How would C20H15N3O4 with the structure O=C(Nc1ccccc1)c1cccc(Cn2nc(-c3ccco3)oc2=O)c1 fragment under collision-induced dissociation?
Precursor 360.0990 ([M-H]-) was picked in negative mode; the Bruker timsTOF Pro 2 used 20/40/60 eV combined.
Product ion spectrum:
strong (>30%): 360.099
medium (5-30%): 288.105 251.083 249.067 222.056 221.072 209.085 151.015 130.030 110.025
weak (<5%): 316.109 169.066
